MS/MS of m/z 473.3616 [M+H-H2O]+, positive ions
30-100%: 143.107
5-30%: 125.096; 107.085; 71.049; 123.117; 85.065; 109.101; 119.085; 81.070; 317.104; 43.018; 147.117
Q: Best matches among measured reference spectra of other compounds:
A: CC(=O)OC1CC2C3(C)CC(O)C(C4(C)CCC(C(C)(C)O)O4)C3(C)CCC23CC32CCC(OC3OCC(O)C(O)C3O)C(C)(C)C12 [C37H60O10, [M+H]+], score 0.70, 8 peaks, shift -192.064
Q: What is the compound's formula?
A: C30H50O5
Q: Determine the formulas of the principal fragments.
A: 143.107 C8H15O2+, 125.096 C8H13O+, 107.085 C8H11+
Q: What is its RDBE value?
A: 6
Q: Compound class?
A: Prenol lipids / Terpene glycosides
Q: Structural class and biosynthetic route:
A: Terpenoids / Triterpenoids / Cycloartane triterpenoids
Q: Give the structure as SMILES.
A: CC(C)(O)C1CCC(C)(C2C(O)CC3(C)C4CC(O)C5C(C)(C)C(O)CCC56CC46CCC23C)O1
Q: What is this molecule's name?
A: Cycloastragenol
Q: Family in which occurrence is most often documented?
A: Fabaceae
Q: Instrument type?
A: Orbitrap ID-X
Q: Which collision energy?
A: NCE 20/30/60 merged
